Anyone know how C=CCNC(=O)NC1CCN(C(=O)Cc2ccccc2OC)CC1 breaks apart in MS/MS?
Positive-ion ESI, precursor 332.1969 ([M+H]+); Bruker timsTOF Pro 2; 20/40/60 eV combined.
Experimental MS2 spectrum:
strong (>30%): 84.0811 91.0545 101.1078 121.0652 127.0871 249.1609 275.1391 332.1969
medium (5-30%): 93.0703 184.1450
weak (<5%): 65.0403 77.0389 82.0659
